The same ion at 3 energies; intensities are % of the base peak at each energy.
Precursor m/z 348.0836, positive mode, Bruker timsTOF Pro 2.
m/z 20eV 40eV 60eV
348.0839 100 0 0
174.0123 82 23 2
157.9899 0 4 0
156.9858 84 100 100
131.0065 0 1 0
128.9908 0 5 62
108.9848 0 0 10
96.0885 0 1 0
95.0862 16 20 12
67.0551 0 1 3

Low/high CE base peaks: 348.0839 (C15H20ClFNO3S+) / 156.9858 (C7H3ClFO+).
- Which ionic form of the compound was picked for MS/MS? [M+H]+
- MolecularFormula: C15H19ClFNO3S
- Which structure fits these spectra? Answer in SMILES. CS(=O)(=O)CC1CCC(NC(=O)c2ccc(F)cc2Cl)CC1
